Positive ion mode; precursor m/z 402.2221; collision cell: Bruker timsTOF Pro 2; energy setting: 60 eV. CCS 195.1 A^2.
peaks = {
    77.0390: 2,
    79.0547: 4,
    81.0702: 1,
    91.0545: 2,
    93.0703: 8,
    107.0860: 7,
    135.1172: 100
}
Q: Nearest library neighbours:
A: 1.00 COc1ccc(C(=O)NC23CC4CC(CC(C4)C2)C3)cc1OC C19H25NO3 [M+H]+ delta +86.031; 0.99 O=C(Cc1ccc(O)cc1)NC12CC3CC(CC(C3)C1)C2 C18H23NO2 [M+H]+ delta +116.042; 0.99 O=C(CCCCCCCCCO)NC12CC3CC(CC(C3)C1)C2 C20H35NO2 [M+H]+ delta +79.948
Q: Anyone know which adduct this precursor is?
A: [M+H]+
Q: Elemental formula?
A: C22H31N3O2S
Q: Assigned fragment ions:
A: 135.1172 C10H15+, 107.0860 C8H11+, 93.0703 C7H9+, 79.0547 C6H7+
Q: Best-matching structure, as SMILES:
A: O=C(NCCc1cccs1)N1CCN(C(=O)C23CC4CC(CC(C4)C2)C3)CC1
